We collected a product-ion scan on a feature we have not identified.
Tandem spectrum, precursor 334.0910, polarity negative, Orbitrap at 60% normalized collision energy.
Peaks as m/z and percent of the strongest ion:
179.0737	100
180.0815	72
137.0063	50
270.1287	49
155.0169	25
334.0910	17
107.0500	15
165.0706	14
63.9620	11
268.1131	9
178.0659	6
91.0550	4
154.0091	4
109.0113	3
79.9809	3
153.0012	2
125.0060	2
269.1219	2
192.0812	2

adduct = [M-H]-
formula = C20H17NO2S
smiles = Cc1ccccc1S(=O)(=O)Nc1ccc2c(c1)Cc1ccccc1-2
name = N-(9H-fluoren-2-yl)-2-methylbenzenesulfonamide
